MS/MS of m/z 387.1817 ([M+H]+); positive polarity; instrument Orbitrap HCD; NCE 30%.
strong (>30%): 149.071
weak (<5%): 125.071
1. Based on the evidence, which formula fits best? C20H23FN4O3
2. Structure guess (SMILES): C1CN(C(=O)c2cnn3c2CCCC3)CCN1C(=O)COc1ccccc1F
